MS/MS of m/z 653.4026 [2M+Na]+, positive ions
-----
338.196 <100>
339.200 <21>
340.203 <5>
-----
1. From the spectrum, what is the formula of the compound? C17H25N5O
2. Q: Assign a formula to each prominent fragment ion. 338.196 C17H25N5NaO+
3. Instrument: Bruker timsTOF Pro 2
4. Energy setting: 20 eV
5. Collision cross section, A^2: 259.3
